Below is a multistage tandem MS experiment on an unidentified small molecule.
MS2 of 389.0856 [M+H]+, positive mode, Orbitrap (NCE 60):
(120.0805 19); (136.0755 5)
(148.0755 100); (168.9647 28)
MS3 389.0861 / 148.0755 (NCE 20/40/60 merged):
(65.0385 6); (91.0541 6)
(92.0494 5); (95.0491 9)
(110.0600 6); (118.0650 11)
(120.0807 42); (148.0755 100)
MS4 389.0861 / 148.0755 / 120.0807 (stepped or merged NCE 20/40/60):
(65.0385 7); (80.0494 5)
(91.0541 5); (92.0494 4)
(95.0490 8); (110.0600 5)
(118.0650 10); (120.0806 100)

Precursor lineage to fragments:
C19H22BrN2O2+, minus C10H12BrNO gives C9H10NO+, minus CO gives C8H10N+
What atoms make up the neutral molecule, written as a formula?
C19H21BrN2O2
Resolved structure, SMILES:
CC(C)(C(=O)NCc1cc2c([nH]c1=O)CCC2)c1ccccc1Br
